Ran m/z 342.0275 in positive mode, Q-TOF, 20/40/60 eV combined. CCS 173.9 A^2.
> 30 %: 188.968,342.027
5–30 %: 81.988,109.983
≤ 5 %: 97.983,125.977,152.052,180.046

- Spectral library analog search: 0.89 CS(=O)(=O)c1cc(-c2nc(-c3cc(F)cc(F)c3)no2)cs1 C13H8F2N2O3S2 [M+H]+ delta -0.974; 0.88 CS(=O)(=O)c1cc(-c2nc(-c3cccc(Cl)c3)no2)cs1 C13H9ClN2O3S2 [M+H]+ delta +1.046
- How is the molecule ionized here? [M+H]+
- Which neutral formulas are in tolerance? C8H10Cl2FN7O3 (-1.2 ppm), C14H12FNO4S2 (+3.1 ppm), C17H9ClFN3S (+3.7 ppm), C15H8F4NO2P (-7.8 ppm); 108 CHNOPSFCl formulas within 10 ppm
- Which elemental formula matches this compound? C14H12FNO4S2
- For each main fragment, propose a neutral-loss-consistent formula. 188.968 C6H5O3S2+, 152.052 C8H7FNO+, 109.983 C5H2OS+
- Rings/DBs: 9
- Give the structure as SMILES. CS(=O)(=O)c1csc(C(=O)N2CCOc3ccc(F)cc32)c1
